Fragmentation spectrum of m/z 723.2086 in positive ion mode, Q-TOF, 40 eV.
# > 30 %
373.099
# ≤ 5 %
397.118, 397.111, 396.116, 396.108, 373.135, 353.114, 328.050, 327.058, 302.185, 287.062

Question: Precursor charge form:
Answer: [2M+Na]+
Question: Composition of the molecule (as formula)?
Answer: C17H19FN2O3S
Question: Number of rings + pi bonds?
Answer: 9
